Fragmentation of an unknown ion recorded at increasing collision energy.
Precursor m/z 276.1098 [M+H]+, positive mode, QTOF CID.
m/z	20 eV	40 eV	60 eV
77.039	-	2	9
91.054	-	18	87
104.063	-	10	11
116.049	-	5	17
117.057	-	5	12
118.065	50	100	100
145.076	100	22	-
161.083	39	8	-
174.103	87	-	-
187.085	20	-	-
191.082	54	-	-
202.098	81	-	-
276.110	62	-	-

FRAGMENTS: 161.083 C8H9N4+; 91.054 C7H7+
FORMULA: C12H13N5O3
SMILES: Cc1ccc(-c2nnn(CC(=O)NCC(=O)O)n2)cc1
